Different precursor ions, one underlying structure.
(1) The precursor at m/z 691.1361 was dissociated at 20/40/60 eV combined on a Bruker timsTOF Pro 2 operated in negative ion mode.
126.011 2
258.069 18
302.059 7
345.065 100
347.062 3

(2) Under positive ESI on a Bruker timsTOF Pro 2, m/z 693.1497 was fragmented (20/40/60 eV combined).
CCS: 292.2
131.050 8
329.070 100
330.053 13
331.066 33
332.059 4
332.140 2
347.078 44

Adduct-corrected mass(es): 346.0717 from 691.1361 as [2M-H]-, 346.0712 from 693.1497 as [2M+H]+.
Q: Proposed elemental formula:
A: C17H15ClN2O4
Q: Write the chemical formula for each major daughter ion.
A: from the [2M+H]+ precursor, 330.053 C17H13ClNO4+, 329.070 C17H14ClN2O3+, 131.050 C9H7O+
Q: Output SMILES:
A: NC(=O)c1cc(NC(=O)CCc2ccc(C(=O)O)cc2)ccc1Cl
